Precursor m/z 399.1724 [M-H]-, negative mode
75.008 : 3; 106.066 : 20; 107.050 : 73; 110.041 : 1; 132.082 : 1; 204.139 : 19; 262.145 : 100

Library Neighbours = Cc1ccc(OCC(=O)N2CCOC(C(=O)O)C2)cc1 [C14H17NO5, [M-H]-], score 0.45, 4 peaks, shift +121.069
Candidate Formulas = C19H30Cl2N4O (0.0 ppm), C22H25FN2O4 (-0.4 ppm), C10H25F5N8OS (+1.1 ppm), C17H25F5N2O3 (+2.9 ppm); 55 CHNOPSFCl formulas within 5 ppm
Formula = C22H25FN2O4
Precursor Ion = C22H24FN2O4-
Groups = amide, carbamate, benzene ring, aryl fluoride
Smiles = c1cc(F)ccc1NC(=O)OC1CCCC(NC(=O)COc2cccc(C)c2)C1
Instrument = Orbitrap ID-X
Collision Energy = NCE 15/20/60 merged
